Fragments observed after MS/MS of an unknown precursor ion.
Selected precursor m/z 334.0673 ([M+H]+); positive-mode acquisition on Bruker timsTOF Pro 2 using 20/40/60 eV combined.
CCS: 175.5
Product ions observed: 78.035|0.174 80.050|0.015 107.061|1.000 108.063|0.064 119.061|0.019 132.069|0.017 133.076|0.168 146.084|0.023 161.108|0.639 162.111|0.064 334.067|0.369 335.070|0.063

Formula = C14H16BrN5
Name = 5-bromo-N-[1-(pyridin-2-yl)piperidin-4-yl]pyrimidin-2-amine
Smiles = n1ccccc1N1CCC(Nc2ncc(Br)cn2)CC1
